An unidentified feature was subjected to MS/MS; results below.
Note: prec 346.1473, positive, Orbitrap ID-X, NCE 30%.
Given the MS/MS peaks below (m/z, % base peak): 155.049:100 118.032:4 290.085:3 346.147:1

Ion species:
[M+H]+
What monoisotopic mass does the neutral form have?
345.1399
Which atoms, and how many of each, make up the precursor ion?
C19H24NO3S+
Determine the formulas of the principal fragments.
155.049 C11H7O+, 118.032 C4H8NOS+
Peak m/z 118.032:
C4H8NOS+
Name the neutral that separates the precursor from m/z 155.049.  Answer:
C8H17NO2S
Chemical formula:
C19H23NO3S
How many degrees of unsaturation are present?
9
Groups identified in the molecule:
amide, sulfone, benzene ring, pyrrolidine
SMILES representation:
CC(C)(C)S(=O)(=O)C1CCN(C(=O)c2ccc3ccccc3c2)C1
